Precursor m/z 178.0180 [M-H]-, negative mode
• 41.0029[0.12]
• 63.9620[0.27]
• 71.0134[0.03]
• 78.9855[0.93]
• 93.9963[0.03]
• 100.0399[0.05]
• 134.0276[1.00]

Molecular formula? C5H9NO4S. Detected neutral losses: CO2 (carbon dioxide) to 134.0276. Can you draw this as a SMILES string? CS(=O)(=O)N1CC(C(=O)O)C1. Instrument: Orbitrap ID-X. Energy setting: NCE 30%.
